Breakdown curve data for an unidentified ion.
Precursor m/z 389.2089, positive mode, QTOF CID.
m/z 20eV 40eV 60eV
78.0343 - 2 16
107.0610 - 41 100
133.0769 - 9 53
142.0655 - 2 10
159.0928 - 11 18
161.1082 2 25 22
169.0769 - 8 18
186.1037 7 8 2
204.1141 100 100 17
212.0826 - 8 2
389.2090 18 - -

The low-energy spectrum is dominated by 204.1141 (C11H14N3O+), the high-energy spectrum by 107.0610 (C6H7N2+).
Which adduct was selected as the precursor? [M+H]+
Write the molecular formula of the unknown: C22H24N6O
Molecular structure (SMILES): O=C(NC1CCN(c2ccccn2)CC1)N1Cc2cnn(-c3ccccc3)c2C1
Name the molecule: 1-phenyl-N-[1-(pyridin-2-yl)piperidin-4-yl]-1H,4H,5H,6H-pyrrolo[3,4-c]pyrazole-5-carboxamide
